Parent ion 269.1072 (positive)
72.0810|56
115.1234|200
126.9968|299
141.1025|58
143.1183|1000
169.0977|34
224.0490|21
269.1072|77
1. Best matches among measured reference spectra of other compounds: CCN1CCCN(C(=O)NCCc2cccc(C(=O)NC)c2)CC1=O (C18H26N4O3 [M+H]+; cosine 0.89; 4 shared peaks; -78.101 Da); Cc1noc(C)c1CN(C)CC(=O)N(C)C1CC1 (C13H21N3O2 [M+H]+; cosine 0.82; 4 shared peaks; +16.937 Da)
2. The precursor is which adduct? [M+H]+
3. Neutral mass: 268.0994
4. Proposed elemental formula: C11H16N4O2S
5. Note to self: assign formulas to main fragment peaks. 143.1183 C7H15N2O+; 126.9968 C4H3N2OS+; 115.1234 C6H15N2+
6. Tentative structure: CCN1CCCN(C(=O)Nc2nccs2)CC1=O
7. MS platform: Bruker timsTOF Pro 2
8. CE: 20 eV
9. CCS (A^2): 154.9
